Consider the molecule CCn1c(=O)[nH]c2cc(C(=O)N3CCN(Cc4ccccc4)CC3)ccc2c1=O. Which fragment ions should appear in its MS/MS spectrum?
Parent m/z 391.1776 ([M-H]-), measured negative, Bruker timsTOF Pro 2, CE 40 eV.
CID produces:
<mz_array>188.0591 202.0753 244.0733 271.0830 299.1147 320.1399 363.1459 391.1772</mz_array>
<intensity_array>5.0 2.2 3.1 4.1 100.0 2.2 20.1 97.3</intensity_array>
<ion>"C10H8N2O2-" "" "C12H10N3O3-" "C13H11N4O3-" "C15H15N4O3-" "" "C20H19N4O3-" "C22H23N4O3-"</ion>
